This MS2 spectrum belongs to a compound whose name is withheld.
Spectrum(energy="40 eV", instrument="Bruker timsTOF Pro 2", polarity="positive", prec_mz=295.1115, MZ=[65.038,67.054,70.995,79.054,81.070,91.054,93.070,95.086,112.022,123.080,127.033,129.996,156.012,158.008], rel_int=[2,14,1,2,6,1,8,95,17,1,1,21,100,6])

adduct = [M+H]+
formula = C14H18N2O3S
smiles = CC(NC(=O)CC1=CCCCC1)c1ncc(C(=O)O)s1
